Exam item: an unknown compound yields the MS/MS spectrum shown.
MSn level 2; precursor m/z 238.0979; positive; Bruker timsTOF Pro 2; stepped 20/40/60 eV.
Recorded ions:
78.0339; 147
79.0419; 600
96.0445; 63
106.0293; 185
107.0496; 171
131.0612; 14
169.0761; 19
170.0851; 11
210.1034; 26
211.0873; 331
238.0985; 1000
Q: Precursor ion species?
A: [M+H]+
Q: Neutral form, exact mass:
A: 237.0902
Q: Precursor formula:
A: C14H12N3O+
Q: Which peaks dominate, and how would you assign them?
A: 211.0873 C13H11N2O+; 106.0293 C6H4NO+; 79.0419 C5H5N+
Q: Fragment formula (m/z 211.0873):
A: C13H11N2O+
Q: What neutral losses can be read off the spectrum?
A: CHN (hydrogen cyanide) to 211.0873
Q: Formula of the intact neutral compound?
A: C14H11N3O
Q: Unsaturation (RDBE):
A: 11
Q: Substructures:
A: amide, nitrile, benzene ring, pyridine
Q: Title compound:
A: N-[4-(cyanomethyl)phenyl]pyridine-4-carboxamide
Q: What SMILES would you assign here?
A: N#CCc1ccc(NC(=O)c2ccncc2)cc1
